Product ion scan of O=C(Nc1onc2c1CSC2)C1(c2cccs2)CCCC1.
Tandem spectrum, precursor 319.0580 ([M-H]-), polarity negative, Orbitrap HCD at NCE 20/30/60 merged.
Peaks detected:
intense (30-100%): 52.0187 [C3H2N-], 273.0697 [C14H13N2O2S-], 319.0570 [C15H15N2O2S2-]
moderate (5-30%): 41.9980 [CNO-], 71.9908, 122.0117
faint (0-5%): 65.9980 [C3NO-], 245.0745 [C13H13N2OS-]
